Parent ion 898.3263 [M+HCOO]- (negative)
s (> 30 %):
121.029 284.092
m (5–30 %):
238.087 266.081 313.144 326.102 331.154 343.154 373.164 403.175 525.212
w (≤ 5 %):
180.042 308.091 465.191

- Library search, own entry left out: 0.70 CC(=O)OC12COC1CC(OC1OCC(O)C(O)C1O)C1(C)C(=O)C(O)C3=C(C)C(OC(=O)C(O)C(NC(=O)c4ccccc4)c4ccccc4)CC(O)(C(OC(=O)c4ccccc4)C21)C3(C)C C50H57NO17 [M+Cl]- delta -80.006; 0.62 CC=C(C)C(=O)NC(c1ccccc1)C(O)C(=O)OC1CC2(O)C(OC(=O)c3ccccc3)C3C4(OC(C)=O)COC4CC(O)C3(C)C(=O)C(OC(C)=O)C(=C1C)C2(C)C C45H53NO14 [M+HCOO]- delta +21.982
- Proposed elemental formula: C47H51NO14
- Precursor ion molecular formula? C48H52NO16-
- Class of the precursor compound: Prenol lipids / Diterpenoids
- What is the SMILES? CC(=O)OC1C(=O)C2(C)C(O)CC3OCC3(OC(C)=O)C2C(OC(=O)c2ccccc2)C2(O)CC(OC(=O)C(O)C(NC(=O)c3ccccc3)c3ccccc3)C(C)=C1C2(C)C
- Which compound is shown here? 7-Epitaxol
- What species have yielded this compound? Taxus cuspidata, Taxus baccata, Taxus brevifolia, Taxus wallichiana, among others
- Instrument: Orbitrap ID-X
- CE: NCE 20
